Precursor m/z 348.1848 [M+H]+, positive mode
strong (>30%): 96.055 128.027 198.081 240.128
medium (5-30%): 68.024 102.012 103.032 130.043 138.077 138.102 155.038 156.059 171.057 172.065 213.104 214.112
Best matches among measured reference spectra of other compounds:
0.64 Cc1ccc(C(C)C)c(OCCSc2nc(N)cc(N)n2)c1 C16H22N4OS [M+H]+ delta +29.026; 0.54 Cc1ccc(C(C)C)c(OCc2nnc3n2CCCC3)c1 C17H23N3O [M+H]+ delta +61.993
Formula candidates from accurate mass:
C17H25N5OS (-1.3 ppm), C11H24F3N5O4 (-1.5 ppm), C16H29NO5S (+2.5 ppm); 17 CHNOPSFCl formulas within 5 ppm
Determine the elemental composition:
C17H25N5OS
Which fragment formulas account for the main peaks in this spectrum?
240.128 C10H18N5S+; 214.112 C8H16N5S+; 198.081 C7H12N5S+
Any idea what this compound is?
4-N-ethyl-6-[2-(4-methylphenoxy)ethylsulfanyl]-2-N-propan-2-yl-1,3,5-triazine-2,4-diamine
Write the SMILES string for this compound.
O(CCSc1nc(NCC)nc(NC(C)C)n1)c1ccc(C)cc1
Which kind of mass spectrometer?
Orbitrap ID-X
Energy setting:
45% (normalized)
